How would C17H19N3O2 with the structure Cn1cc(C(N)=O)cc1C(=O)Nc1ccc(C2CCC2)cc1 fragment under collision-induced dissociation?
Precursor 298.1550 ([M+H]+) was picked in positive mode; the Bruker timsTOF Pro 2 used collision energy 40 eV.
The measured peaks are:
(82.0663, 100%) [C5H8N+] (151.0509, 92%) [C7H7N2O2+] (108.0451, 50%) [C6H6NO+] (91.0551, 16%) [C7H7+] (253.0982, 14%) [C15H13N2O2+] (119.0869, 11%) [C9H11+] (118.0661, 7%) [C8H8N+] (133.0405, 7%) [C7H5N2O+] (125.0722, 5%) [C6H9N2O+] (103.0550, 5%) [C8H7+] (123.0559, 5%) [C6H7N2O+] (227.0811, 4%) [C13H11N2O2+] (80.0504, 4%) [C5H6N+] (146.0985, 3%) [C10H12N+] (94.0670, 3%) [C6H8N+]
